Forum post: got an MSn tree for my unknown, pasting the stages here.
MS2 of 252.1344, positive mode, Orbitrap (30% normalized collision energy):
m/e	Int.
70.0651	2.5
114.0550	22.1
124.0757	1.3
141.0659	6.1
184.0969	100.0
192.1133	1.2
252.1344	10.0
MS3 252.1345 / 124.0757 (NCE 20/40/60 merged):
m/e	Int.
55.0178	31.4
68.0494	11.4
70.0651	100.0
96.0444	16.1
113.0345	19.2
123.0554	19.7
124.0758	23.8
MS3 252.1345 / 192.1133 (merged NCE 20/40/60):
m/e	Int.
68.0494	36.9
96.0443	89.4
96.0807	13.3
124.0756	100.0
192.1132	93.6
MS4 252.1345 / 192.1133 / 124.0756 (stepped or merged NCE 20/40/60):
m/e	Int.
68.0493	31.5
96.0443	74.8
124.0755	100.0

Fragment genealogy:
C12H18N3O3+, minus C5H8N2O2 gives C7H10NO+
C12H18N3O3+, minus C2H4O2 gives C10H14N3O+, minus C3H4N2 gives C7H10NO+
1. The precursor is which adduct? [M+H]+
2. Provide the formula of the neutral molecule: C12H17N3O3
3. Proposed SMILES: O=C(O)CC1CCCN1C(=O)CCn1ccnc1
